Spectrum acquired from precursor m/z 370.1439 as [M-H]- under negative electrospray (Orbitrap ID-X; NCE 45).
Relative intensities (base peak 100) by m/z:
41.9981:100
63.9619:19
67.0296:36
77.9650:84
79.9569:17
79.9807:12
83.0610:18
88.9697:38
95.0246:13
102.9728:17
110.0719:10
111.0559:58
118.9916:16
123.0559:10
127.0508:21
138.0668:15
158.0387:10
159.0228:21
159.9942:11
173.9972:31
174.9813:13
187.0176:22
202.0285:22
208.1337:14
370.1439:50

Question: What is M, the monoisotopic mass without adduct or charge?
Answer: 371.1515
Question: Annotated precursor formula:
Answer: C16H24N3O5S-
Question: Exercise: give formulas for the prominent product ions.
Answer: 202.0285 C6H8N3O3S-, 187.0176 C6H7N2O3S-, 173.9972 C4H4N3O3S-, 159.0228 C5H7N2O2S-, 111.0559 C5H7N2O-, 77.9650 NO2S-, 67.0296 C3H3N2-, 41.9981 CNO-
Question: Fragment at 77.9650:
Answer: NO2S-
Question: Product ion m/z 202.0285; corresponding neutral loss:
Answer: C10H16O2
Question: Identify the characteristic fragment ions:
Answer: 41.9981 = cyanate
Question: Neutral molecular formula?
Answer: C16H25N3O5S
Question: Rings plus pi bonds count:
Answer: 6
Question: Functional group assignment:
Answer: amide; sulfonamide; pyrazole
Question: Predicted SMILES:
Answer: CC(C)C1CC(CC(=O)NS(=O)(=O)c2cnn3c2OCCC3)CCO1
